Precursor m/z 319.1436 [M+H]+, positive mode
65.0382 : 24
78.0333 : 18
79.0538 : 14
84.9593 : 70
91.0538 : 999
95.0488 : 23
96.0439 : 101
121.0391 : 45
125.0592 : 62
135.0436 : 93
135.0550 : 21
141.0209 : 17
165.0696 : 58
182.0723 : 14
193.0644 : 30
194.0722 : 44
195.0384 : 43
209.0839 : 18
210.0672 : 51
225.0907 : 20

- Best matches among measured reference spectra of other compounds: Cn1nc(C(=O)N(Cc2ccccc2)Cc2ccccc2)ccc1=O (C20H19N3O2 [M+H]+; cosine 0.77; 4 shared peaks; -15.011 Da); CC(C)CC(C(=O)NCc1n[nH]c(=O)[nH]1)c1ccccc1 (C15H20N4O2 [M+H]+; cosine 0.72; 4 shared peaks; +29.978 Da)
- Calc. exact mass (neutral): 318.1368
- Which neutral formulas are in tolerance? C10H24F2N4OS2 (+1.1 ppm), C20H18N2O2 (-1.6 ppm), C15H18F4N2O (+2.5 ppm); 21 CHNOPSFCl formulas within 5 ppm
- Empirical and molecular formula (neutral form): C20H18N2O2
- Which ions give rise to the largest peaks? 210.0672 C14H10O2+, 194.0722 C14H10O+, 135.0436 C8H7O2+, 121.0391 C6H5N2O+, 91.0538 C7H7+
- Functional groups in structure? amide, methoxy, benzene ring, pyridine
- Give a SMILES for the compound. COc1cccc(C(=O)N(Cc2ccccc2)c2ccccn2)c1
- What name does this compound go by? N-benzyl-3-methoxy-N-(2-pyridinyl)benzamide
- Which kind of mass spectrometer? Orbitrap ID-X
- CE: 60% (normalized)
